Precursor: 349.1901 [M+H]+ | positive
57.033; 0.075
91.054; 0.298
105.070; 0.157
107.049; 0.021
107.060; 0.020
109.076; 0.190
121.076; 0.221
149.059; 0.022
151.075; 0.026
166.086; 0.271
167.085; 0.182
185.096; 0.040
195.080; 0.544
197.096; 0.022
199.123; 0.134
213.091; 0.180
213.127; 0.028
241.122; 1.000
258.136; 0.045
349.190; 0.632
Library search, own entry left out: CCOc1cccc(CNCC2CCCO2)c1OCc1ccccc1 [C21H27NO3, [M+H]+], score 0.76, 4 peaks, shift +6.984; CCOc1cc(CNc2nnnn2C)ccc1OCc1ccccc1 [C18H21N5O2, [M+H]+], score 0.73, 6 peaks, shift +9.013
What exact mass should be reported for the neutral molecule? 348.1838
Formula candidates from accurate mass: C17H25ClN6 (-0.3 ppm), C17H24F4N2O (+1.0 ppm), C22H24N2O2 (-2.7 ppm), C15H29FN4S2 (+3.0 ppm), C16H29ClN2O4 (+3.6 ppm); 20 CHNOPSFCl formulas within 5 ppm
Anyone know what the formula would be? C22H24N2O2
What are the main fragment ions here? 241.122 C16H17O2+; 195.080 C14H11O+; 166.086 C9H12NO2+; 121.076 C7H9N2+; 91.054 C7H7+
Any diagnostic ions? 91.054 = benzyl/tropylium
Which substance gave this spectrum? 1-[2-(benzyloxy)-3-ethoxyphenyl]-N-(pyridin-2-ylmethyl)methanamine
Putative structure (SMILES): CCOc1cccc(CNCc2ccccn2)c1OCc1ccccc1
Which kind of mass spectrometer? Orbitrap ID-X
Collision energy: 20% (normalized)
